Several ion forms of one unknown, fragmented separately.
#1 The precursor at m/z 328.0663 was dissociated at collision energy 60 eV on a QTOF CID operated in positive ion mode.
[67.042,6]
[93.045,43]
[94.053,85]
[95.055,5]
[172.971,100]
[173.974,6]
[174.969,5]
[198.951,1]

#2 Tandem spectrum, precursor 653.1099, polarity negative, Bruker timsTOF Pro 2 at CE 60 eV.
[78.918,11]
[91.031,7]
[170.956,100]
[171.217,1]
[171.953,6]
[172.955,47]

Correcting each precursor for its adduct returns 327.0590 from 328.0663 as [M+H]+; 327.0586 from 653.1099 as [2M-H]-.
{"formula": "C13H18BrN3O2", "fragments": "from the [M+H]+ precursor, 172.971 C5H6BrN2+; 94.053 C5H6N2+; 93.045 C5H5N2+; 67.042 C4H5N+", "smiles": "CC1(C)CC(NC(=O)Nc2ccncc2Br)CCO1"}
